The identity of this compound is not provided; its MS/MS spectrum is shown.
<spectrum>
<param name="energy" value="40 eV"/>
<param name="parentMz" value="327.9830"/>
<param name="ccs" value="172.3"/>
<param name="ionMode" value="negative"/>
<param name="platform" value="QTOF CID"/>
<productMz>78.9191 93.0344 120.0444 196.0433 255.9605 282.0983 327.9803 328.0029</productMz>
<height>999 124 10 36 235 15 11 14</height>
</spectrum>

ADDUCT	[M-H]-
FORMULA	C12H12BrNO5
SMILES	O1CCOc2c(Br)cc(C(=O)NCCC(=O)O)cc21
